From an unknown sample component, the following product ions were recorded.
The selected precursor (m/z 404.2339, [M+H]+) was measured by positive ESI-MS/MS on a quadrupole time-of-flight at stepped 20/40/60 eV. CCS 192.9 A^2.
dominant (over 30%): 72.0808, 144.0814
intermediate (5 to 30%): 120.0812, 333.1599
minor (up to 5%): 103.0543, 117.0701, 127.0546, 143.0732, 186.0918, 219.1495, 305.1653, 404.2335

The [M+H]+ assignment implies a neutral mass of 404.2339 - 1.0073 = 403.2266 Da.
Of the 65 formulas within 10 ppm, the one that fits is C25H29N3O2 (+1.6 ppm, RDBE 13).
Fragment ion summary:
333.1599 C21H21N2O2+, loss of pyrrolidine (C4H9N)
305.1653 C20H21N2O+, loss of C5H9NO
144.0814 C10H10N+, loss of C15H20N2O2
120.0812 C8H10N+, loss of C17H20N2O2; phenylalanine immonium
72.0808 C4H10N+, loss of C21H20N2O2
These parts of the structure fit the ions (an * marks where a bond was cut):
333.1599 *C(=O)C(Cc1ccccc1)NC(=O)CC(C)c1c[nH]c2ccccc12
305.1653 *C(Cc1ccccc1)NC(=O)CC(C)c1c[nH]c2ccccc12
144.0814 *C(C)c1c[nH]c2ccccc12
120.0812 *NC(*)Cc1ccccc1
The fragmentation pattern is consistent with C(c1ccccc1)C(NC(=O)CC(C)c1c[nH]c2ccccc12)C(=O)N1CCCC1, formula C25H29N3O2.
Other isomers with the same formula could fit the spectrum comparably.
